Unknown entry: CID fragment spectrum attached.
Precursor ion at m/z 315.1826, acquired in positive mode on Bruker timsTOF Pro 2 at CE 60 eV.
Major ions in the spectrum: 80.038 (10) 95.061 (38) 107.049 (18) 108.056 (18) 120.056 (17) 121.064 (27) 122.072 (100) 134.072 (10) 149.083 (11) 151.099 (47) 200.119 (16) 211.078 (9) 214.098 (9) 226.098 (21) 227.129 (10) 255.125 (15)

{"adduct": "[M+H]+", "neutral_mass": "314.1743", "formula": "C17H22N4O2", "rdbe": "9", "smiles": "COc1cccc(C2CN(c3ccnc(N(C)C)n3)CCO2)c1", "name": "4-[2-(3-methoxyphenyl)morpholin-4-yl]-N,N-dimethylpyrimidin-2-amine"}
